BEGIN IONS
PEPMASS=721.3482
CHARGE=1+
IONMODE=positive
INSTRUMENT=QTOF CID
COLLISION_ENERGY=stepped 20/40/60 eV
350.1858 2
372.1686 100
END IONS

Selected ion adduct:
[2M+Na]+
From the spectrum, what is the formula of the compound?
C21H23N3O2
Total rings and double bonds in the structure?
12
